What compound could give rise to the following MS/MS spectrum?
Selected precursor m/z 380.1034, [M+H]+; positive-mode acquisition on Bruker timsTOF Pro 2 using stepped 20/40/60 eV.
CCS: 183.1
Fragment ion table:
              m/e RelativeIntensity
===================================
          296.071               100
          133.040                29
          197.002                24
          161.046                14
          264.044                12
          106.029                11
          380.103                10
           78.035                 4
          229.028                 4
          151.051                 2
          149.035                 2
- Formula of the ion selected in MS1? C15H18N5O5S+
- List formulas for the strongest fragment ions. 296.071 C12H14N3O4S+, 197.002 C7H5N2O3S+, 133.040 C7H5N2O+
- Which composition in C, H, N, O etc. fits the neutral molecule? C15H17N5O5S
- Substructure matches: methoxy, sulfonamide, pyridine, pyrrolidine
- Structure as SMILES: n1oc2ncc(S(=O)(=O)N3CC(OC)CC3c3nc(C)no3)cc2c1C
